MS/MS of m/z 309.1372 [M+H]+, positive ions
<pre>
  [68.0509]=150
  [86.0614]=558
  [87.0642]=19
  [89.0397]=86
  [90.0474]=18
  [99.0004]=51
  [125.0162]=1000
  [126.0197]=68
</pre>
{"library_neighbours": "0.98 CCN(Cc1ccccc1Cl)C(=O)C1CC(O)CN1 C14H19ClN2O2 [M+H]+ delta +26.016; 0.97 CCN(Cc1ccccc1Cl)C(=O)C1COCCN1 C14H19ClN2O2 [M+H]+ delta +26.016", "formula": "C16H21ClN2O2", "fragments": "125.0162 C7H6Cl+, 89.0397 C7H5+, 86.0614 C4H8NO+, 68.0509 C4H6N+", "rdbe": "7", "smiles": "O=C(C1CC(O)CN1)N(Cc1ccccc1Cl)CC1CC1", "instrument": "Bruker timsTOF Pro 2", "collision_energy": "60 eV", "ccs": "172.4"}
